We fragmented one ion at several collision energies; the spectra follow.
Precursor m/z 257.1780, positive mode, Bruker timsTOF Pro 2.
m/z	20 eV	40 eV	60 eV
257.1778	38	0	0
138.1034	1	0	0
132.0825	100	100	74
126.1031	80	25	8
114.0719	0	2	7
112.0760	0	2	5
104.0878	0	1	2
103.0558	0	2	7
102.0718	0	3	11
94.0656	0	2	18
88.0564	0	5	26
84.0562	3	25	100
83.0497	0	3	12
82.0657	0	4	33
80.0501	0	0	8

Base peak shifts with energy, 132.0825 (C6H11FNO+) first, then 84.0562 (C3H6N3+) at the top of the ramp.
Adduct	[M+H]+
Fragments	132.0825 C6H11FNO+, 126.1031 C6H12N3+, 102.0718 C5H9FN+, 94.0656 C6H8N+, 88.0564 C4H7FN+, 84.0562 C3H6N3+, 83.0497 C5H7O+, 82.0657 C5H8N+
Formula	C12H21FN4O
Smiles	CCCn1c(C)nnc1CN1CC(F)CC1CO
